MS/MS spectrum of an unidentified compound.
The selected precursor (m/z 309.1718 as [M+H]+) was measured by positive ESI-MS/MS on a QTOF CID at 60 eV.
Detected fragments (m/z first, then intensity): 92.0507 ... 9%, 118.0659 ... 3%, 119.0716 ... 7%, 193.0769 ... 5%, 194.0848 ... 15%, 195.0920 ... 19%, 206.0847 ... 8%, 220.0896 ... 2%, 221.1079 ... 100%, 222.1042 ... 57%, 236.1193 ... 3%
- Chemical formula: C18H20N4O
- Give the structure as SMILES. O=C(NC)N(C)C(C)c1ccc(-n2cnc3ccccc32)cc1
